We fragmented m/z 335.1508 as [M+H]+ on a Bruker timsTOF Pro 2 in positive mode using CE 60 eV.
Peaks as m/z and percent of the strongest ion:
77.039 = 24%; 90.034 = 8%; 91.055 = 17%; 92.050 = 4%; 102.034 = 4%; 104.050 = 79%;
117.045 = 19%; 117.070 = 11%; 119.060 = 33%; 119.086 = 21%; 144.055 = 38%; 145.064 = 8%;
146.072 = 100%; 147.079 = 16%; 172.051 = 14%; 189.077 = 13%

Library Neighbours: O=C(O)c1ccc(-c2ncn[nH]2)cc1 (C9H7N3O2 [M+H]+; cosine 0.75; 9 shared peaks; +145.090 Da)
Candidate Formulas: C14H21F3N4S (-1.1 ppm), C19H18N4O2 (+1.6 ppm), C9H19FN10OS (-3.8 ppm), C11H23ClN8S (-5.9 ppm), C14H24FN2O4P (-6.7 ppm); 57 CHNOPSFCl formulas within 10 ppm
Formula: C19H18N4O2
Fragments: 146.072 C8H8N3+, 144.055 C8H6N3+, 104.050 C7H6N+
Diagnostic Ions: 91.055 = benzyl/tropylium; 77.039 = phenyl
Smiles: Cc1cccc2c1OCCC2NC(=O)c1ccc(-c2ncn[nH]2)cc1
